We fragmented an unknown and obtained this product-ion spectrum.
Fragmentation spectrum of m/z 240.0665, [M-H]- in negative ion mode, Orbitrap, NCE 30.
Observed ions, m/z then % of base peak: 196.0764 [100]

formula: C14H11NO3
groups: carboxylic acid; benzene ring; pyridine
smiles: c1(C(=O)O)cncc(-c2ccc3c(c2)CCO3)c1
name: 5-(2,3-dihydro-1-benzofuran-5-yl)pyridine-3-carboxylic acid
